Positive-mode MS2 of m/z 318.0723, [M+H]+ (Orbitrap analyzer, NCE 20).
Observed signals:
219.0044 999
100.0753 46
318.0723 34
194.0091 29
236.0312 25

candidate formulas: C15H15N3OS2 (-2.0 ppm), C11H18ClF2NO3S (-4.3 ppm), C12H16NO7P (-4.5 ppm); 33 CHNOPSFCl formulas within 5 ppm
formula: C15H15N3OS2
smiles: O=C(NC(=S)Nc1nc(-c2ccccc2)cs1)C1CCC1
